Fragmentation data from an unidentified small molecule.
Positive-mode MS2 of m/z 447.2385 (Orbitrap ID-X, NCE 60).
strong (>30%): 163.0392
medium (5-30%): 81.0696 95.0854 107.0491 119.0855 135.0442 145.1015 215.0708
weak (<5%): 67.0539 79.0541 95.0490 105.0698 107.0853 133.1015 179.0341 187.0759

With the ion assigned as [M+H]+, the free molecule has mass 447.2385 - 1.0073 = 446.2312.
The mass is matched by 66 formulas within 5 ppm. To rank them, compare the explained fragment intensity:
C25H34O7 +1.7 ppm, 100%
C18H32ClFN8O2 -1.9 ppm, 100%
C26H30N4O3 -1.3 ppm, 98%
Parsimony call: C25H34O7 (+1.7 ppm, RDBE 9) beats C18H32ClFN8O2, which covers the fragments equally but needs more heteroatom kinds.
Fragment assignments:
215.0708 C13H11O3+, loss of C12H24O4
163.0392 C9H7O3+, loss of C16H28O4
145.1015 C11H13+, loss of C14H22O7
135.0442 C8H7O2+, loss of C17H28O5
119.0855 C9H11+, loss of C16H24O7
107.0491 C7H7O+, loss of C18H28O6
95.0854 C7H11+, loss of C18H24O7
81.0696 C6H9+, loss of C19H26O7
79.0541 C6H7+, loss of C19H28O7
Fragmentation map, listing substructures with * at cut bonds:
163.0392 *Cc1c(O)cc(CO)c(C=O)c1*
Annotation: CC(=O)OC1C(O)CC2(C)C(CCC(C)C23Cc2c(O)cc(CO)c(C=O)c2O3)C1(C)C, C25H34O7
What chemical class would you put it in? Benzofurans
Which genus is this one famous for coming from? Stachybotrys
